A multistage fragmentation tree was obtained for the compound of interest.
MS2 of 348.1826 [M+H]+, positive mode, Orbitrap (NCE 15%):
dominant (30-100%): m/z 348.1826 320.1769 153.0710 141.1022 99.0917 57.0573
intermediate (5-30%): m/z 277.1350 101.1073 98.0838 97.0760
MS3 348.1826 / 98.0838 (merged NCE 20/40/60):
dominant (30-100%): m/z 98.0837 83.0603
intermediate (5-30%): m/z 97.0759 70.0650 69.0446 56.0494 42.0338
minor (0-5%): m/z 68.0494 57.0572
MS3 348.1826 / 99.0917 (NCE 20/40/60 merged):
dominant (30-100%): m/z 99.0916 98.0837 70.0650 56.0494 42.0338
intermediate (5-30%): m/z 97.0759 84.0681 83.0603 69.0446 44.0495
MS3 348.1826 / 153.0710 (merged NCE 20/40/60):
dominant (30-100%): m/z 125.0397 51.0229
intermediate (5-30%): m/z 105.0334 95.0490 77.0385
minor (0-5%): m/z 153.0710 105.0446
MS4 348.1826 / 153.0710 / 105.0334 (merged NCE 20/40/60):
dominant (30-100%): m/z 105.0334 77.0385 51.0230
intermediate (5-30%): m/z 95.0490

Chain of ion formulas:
C17H23FN5O2+, minus C12H13FN3O2 gives C5H10N2+
C17H23FN5O2+, minus C12H12FN3O2 gives C5H11N2+
Formula	C17H22FN5O2
Smiles	N1(C)CCN(C(=O)Cn2cc(-c3ccc(OCC)c(F)c3)nn2)CC1
